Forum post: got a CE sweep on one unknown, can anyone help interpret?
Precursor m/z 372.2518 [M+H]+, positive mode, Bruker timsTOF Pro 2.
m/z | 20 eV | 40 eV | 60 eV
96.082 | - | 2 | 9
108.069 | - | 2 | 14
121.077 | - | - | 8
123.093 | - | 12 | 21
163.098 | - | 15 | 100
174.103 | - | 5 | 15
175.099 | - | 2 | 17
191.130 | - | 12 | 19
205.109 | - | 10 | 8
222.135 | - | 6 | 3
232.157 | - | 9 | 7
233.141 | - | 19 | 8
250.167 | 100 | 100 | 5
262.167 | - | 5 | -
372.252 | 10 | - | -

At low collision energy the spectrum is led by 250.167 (C12H20N5O+); at high energy, 163.098 (C8H11N4+) takes over.
Fragments: 250.167 C12H20N5O+, 233.141 C12H17N4O+, 205.109 C10H13N4O+, 191.130 C10H15N4+, 175.099 C9H11N4+, 174.103 C10H12N3+, 163.098 C8H11N4+, 123.093 C7H11N2+
Formula: C19H29N7O
Smiles: CNC(=O)c1nc(C)c(C)c(N2CCC(NCc3nc(C(C)C)c[nH]3)C2)n1
